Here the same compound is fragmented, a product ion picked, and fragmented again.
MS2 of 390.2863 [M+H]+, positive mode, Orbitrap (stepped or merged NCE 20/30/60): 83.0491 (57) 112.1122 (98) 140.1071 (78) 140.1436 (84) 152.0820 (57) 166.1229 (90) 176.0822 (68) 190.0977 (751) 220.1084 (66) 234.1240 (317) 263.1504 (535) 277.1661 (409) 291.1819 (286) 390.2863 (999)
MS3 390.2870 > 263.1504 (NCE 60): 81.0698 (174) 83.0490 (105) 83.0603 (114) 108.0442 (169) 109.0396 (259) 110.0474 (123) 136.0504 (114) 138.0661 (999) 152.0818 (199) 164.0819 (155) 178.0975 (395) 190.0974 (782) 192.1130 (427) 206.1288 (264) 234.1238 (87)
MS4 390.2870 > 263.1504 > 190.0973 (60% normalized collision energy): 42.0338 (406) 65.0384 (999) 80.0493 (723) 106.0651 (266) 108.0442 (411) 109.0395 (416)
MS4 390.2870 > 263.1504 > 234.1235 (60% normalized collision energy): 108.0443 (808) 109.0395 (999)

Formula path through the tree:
C21H36N5O2+ -(C8H17N)-> C13H19N4O2+ -(C3H7NO)-> C10H12N3O+
C21H36N5O2+ -(C8H17N)-> C13H19N4O2+ -(CH3N)-> C12H16N3O2+
Q: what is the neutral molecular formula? C21H35N5O2
Canonical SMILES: C1CC(C)CCN1CCCNC(=O)CC1CCN(c2ccnc(OC)n2)CC1
Structure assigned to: 2-[1-(2-METHOXYPYRIMIDIN-4-YL)PIPERIDIN-4-YL]-N-[3-(4-METHYLPIPERIDIN-1-YL)PROPYL]ACETAMIDE
